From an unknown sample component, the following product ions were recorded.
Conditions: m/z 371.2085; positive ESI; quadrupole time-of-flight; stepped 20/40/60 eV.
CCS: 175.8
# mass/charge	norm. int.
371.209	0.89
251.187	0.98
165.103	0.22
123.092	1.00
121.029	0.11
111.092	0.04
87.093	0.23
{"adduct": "[M+H]+", "formula": "C20H26N4O3", "name": "1-[4-(2-hydroxybenzoyl)piperazin-1-yl]-3-(1,3,5-trimethyl-1H-pyrazol-4-yl)propan-1-one", "smiles": "Cc1nn(C)c(C)c1CCC(=O)N1CCN(C(=O)c2ccccc2O)CC1"}
